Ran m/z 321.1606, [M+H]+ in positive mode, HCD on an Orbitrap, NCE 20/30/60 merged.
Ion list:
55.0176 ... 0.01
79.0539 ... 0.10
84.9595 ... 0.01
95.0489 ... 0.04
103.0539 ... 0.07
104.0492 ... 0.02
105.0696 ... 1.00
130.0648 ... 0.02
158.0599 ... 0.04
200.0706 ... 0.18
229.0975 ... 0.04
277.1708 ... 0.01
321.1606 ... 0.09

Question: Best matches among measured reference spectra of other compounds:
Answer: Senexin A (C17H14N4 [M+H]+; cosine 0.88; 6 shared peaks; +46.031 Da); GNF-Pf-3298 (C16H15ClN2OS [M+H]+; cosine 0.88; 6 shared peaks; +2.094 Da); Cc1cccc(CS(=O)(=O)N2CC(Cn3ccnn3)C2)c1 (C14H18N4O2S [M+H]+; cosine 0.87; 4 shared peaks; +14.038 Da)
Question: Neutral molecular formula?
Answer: C20H20N2O2
Question: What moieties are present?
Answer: amide, benzene ring
Question: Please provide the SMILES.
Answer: Cc1ccccc1CNC(=O)CCc1conc1-c1ccccc1
Question: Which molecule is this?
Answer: N-[(2-METHYLPHENYL)METHYL]-3-(3-PHENYL-1,2-OXAZOL-4-YL)PROPANAMIDE
